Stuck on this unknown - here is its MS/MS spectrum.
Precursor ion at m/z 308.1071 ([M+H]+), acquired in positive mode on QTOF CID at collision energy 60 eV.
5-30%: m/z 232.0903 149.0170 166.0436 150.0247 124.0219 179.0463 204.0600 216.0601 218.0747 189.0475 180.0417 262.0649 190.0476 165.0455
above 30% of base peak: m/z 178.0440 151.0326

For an [M+H]+ ion, the uncharged species has mass 308.1071 - 1.0073 = 307.0998 Da.
Q: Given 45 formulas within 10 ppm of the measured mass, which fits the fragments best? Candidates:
C14H17N3O3S +2.5 ppm, 98%
C10H16F2N5O2P -3.7 ppm, 100%
C8H18N7O2PS +5.8 ppm, 98%
No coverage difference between C14H17N3O3S and C10H16F2N5O2P was observed; formula = C14H17N3O3S (+2.5 ppm, RDBE 8).
Annotated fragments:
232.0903 C12H14N3S+, loss of C2H4O3
178.0440 C8H8N3S+, loss of C6H10O3
166.0436 C7H8N3S+, loss of C7H10O3
151.0326 C7H7N2S+, loss of C7H11NO3
149.0170 C7H5N2S+, loss of C7H13NO3
Fragment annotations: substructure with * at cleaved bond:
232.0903 *CC1(*)CCN(c2ncnc3c(C)csc23)C1
166.0436 *N(*)c1ncnc2c(C)csc12
151.0326 *c1ncnc2c(C)csc12
149.0170 *c1ncnc2c(C)csc12
We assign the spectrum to 3-(methoxymethyl)-1-{7-methylthieno[3,2-d]pyrimidin-4-yl}pyrrolidine-3-carboxylic acid, formula C14H17N3O3S, SMILES COCC1(C(=O)O)CCN(c2ncnc3c(C)csc23)C1.
